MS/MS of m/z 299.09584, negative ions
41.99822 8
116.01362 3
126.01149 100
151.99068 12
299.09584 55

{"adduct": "[M-H]-", "candidate_formulas": "C10H16F4N4S (-0.2 ppm), C17H17ClN2O (+0.6 ppm), C8H13FN10S (+0.6 ppm), C12H22F2O2S2 (+0.6 ppm), C13H18FN2O3P (-2.6 ppm); 21 CHNOPSFCl formulas within 5 ppm", "formula": "C17H17ClN2O", "smiles": "O=C(Nc1ccc(Cl)cc1)N1CCC(c2ccccc2)C1", "name": "N-(4-chlorophenyl)-3-phenylpyrrolidine-1-carboxamide", "instrument": "Orbitrap ID-X, MSn scans merged into one pseudo-MS2", "collision_energy": "stepped or merged NCE 20/30/40/60"}
